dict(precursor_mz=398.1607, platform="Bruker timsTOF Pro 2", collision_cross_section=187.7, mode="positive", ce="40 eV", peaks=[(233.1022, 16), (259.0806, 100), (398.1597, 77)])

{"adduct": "[M+Na]+", "candidate_formulas": "C18H22FN5O3 (+2.2 ppm), C23H22FN3O (-8.6 ppm), C20H25NO6 (+8.8 ppm); 72 CHNOPSFCl formulas within 10 ppm", "formula": "C18H22FN5O3", "fragments": "259.0806 C10H12N4NaO3+", "rdbe": "10", "smiles": "c1(CCNC(=O)Nc2ccn(CC(=O)N3CCOCC3)n2)cccc(F)c1"}
